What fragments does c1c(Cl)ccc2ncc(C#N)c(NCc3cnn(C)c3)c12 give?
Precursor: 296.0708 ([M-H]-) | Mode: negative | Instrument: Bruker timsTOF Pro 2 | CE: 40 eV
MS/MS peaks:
200.002:999 202.018:459 187.007:107 90.010:86 166.042:58 164.025:46
Collision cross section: 169.6
